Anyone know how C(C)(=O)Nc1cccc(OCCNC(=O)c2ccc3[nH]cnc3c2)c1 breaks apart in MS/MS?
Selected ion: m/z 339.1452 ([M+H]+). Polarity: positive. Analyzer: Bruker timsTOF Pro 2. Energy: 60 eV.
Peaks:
abundant [above 30% of base peak] | 117.0456 145.0404
less abundant [5-30%] | 90.0351 188.0830
low abundance [below 5%] | 132.0689
CCS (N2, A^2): 177.5
